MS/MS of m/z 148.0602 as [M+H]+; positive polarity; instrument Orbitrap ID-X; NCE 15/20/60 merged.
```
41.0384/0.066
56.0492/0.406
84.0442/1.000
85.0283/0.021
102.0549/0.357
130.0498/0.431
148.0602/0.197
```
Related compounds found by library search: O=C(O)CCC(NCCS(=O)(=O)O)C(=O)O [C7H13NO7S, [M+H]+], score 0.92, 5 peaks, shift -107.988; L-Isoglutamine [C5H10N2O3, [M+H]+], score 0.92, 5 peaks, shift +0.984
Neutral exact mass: 147.0532
Possible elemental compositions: C5H9NO4 (-1.6 ppm)
Give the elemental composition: C5H9NO4
Origin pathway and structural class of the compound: Amino acids and Peptides > Small peptides
Structure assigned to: L-glutamic acid
Structure, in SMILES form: NC(CCC(=O)O)C(=O)O
Documented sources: Caenorhabditis elegans, Pisum sativum, among others
